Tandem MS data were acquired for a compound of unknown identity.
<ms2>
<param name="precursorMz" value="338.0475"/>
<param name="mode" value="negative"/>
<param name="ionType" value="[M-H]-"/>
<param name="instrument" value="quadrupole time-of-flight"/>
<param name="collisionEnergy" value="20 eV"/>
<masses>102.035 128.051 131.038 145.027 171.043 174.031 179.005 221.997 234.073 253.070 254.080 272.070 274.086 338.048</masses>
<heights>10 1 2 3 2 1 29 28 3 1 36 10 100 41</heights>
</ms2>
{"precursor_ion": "C16H11F3NO2S-", "fragments": "221.997 C8H5F3O2S-, 179.005 C8H5NO2S-, 102.035 C7H4N-", "formula": "C16H12F3NO2S", "smiles": "N#Cc1cccc(CS(=O)(=O)Cc2ccc(C(F)(F)F)cc2)c1"}
